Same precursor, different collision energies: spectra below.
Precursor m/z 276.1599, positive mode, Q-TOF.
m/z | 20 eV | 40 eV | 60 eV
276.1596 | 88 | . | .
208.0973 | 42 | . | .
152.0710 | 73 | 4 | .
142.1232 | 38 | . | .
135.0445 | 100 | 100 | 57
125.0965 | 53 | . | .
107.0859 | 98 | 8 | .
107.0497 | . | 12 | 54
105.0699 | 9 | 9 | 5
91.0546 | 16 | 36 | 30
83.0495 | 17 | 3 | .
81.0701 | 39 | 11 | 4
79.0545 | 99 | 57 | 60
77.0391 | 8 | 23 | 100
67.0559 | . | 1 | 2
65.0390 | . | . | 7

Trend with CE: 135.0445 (C8H7O2+) dominant early, 77.0391 (C6H5+) dominant late.
adduct: [M+H]+
formula: C16H21NO3
smiles: Cc1ccc(O)c(C(=O)NC2CCOC(C3CC3)C2)c1
